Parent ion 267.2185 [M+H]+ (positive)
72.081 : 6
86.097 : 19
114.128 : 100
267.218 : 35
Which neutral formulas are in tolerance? C14H26N4O (+2.1 ppm), C11H27FN4O2 (-2.2 ppm), C7H23FN10 (+7.9 ppm). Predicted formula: C14H26N4O. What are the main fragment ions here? 114.128 C7H16N+, 86.097 C5H12N+, 72.081 C4H10N+. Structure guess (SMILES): C(=O)(CN(CCC)CCC)Nc1c(C)nn(C)c1C. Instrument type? Bruker timsTOF Pro 2. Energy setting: 20/40/60 eV combined. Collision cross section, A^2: 166.1.
